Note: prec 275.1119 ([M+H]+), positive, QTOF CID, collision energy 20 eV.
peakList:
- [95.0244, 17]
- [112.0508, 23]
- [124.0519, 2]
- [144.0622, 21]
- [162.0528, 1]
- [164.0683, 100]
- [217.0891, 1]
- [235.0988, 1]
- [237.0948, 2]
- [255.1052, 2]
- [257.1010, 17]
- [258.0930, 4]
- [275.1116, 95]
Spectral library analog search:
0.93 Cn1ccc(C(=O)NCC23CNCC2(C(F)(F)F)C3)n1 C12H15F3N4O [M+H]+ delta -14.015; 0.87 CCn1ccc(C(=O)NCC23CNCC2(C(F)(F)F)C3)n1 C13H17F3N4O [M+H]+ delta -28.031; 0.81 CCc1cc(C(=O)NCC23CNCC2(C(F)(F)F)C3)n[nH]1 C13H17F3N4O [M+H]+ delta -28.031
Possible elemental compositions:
C11H13F3N4O (+1.7 ppm), C13H19FO3S (+2.7 ppm), C8H14N6O5 (+7.5 ppm); 27 CHNOPSFCl formulas within 10 ppm
Suggest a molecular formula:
C11H13F3N4O
Which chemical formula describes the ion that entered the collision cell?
C11H14F3N4O+
Detected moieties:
amide, secondary amine, piperidine, pyrrolidine, pyrazole, trifluoromethyl
Report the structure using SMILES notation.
C1NCC2(C(F)(F)F)CC12CNC(=O)c1ccn[nH]1
